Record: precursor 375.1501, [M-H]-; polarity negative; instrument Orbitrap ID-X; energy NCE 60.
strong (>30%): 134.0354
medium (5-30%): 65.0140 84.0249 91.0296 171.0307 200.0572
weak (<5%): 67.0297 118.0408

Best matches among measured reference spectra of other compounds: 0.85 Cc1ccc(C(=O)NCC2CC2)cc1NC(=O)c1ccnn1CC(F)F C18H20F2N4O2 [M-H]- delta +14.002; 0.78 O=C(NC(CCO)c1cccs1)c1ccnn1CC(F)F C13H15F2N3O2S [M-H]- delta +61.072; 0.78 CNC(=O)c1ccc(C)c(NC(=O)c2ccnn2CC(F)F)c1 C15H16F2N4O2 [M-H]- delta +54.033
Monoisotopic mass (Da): 376.1572
Suggest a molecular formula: C16H18F2N8O
Major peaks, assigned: 200.0572 C9H6N5O-; 171.0307 C8H3N4O-; 134.0354 C6H4N3O-; 91.0296 C5H3N2-; 67.0297 C3H3N2-; 65.0140 C3HN2-
Groups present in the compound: amide; pyrazole
SMILES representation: C1CCCc2nnc(Cn3cc(NC(=O)c4ccnn4CC(F)F)cn3)n21
